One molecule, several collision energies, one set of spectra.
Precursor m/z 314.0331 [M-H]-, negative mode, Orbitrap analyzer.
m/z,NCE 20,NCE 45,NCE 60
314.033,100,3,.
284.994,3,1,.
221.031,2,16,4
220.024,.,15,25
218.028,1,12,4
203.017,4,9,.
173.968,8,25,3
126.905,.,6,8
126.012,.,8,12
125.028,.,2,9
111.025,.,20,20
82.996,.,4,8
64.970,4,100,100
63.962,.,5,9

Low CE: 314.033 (C13H13FNO3S2-) most intense. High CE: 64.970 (HO2S-) most intense.
- Peak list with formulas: 173.968 C5H4NO2S2-; 111.025 C6H4FO-; 64.970 HO2S-
- Determine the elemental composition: C13H14FNO3S2
- Resolved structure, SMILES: CCOc1ccc(S(=O)(=O)NCc2ccsc2)cc1F
